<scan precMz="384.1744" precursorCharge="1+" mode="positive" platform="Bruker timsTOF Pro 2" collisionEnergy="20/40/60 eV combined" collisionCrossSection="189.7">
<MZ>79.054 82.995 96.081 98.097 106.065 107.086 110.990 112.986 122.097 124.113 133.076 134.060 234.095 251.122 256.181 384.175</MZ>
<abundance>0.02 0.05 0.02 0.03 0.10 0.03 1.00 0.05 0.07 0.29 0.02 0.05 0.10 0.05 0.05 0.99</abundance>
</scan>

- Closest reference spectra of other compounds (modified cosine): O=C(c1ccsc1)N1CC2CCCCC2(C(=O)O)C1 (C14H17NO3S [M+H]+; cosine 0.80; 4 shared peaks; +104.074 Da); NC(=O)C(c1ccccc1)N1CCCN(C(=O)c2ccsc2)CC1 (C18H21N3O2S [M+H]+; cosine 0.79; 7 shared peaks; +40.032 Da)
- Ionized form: [M+H]+
- Formulas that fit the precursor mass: C17H28ClF2NO4 (-1.0 ppm), C21H25N3O2S (+1.0 ppm), C17H31ClFNO3S (-6.8 ppm), C18H29N3O2S2 (-7.8 ppm); 80 CHNOPSFCl formulas within 10 ppm
- Formula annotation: C21H25N3O2S
- Assigned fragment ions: 234.095 C13H16NOS+, 124.113 C8H14N+, 110.990 C5H3OS+
- Anyone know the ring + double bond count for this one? 11
- Deduced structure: O=C(CCc1cccnc1)NC1(C2CCCN(C(=O)c3ccsc3)C2)CC1
